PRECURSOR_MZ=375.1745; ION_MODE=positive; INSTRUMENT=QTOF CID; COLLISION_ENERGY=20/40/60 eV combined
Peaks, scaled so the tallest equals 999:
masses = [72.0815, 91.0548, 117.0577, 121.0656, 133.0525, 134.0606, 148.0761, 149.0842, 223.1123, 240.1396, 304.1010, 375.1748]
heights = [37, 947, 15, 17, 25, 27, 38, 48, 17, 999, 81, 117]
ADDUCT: [M+H]+
FORMULA: C20H26N2O3S
FRAGMENTS: 304.1010 C16H18NO3S+; 149.0842 C9H11NO+; 148.0761 C9H10NO+; 91.0548 C7H7+; 72.0815 C4H10N+
GROUPS: methoxy; tertiary amine; sulfonamide; benzene ring; pyrrolidine
SMILES: COc1ccc(C(CNS(=O)(=O)Cc2ccccc2)N2CCCC2)cc1
